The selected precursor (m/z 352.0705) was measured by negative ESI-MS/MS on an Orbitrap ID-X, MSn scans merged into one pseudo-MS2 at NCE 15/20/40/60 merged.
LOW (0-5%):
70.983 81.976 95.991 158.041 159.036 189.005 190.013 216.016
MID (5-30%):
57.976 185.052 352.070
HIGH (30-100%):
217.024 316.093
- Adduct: [M+Cl]-
- Formula: C16H16FN3OS
- Peak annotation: 316.093 C16H15FN3OS-, 217.024 C11H6FN2S-, 216.016 C11H5FN2S-
- Calculate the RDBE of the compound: 10
- Please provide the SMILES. CC(C)(C)NC(=O)c1csc2nc(-c3ccc(F)cc3)cn12
